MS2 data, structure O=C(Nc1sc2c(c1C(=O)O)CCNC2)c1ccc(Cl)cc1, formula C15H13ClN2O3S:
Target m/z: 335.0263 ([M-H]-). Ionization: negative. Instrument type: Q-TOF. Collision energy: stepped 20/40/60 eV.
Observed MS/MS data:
strong (>30%): 335.0262 [C15H12ClN2O3S-] 291.0360 [C14H12ClN2OS-] 262.0093 [C13H9ClNOS-]
medium (5-30%): 154.9907 150.0013 [C7H4NOS-] 125.0065 [C6H5OS-] 123.0146 [C6H5NS-] 111.0000 [C6H4Cl-]
weak (<5%): 151.0088
